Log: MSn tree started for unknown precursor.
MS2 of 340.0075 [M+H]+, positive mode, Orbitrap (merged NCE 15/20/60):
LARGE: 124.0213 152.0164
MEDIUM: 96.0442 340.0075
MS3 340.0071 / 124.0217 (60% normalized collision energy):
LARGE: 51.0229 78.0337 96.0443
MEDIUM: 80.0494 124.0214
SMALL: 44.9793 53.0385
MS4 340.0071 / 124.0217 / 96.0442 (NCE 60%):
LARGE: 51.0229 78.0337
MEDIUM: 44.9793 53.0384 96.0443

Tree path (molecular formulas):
C14H12Cl2N3OS+, minus C8H6Cl2N2O gives C6H6NS+
State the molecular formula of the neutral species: C14H11Cl2N3OS
Connectivity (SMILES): c1ccc(SCC(=O)NN=Cc2ccc(Cl)c(Cl)c2)nc1
Which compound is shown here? N'-(3,4-dichlorobenzylidene)-2-(2-pyridinylsulfanyl)acetohydrazide
